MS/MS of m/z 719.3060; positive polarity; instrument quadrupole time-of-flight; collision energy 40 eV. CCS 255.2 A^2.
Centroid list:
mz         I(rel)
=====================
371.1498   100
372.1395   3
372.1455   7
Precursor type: [2M+Na]+. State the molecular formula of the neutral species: C20H20N4O2.
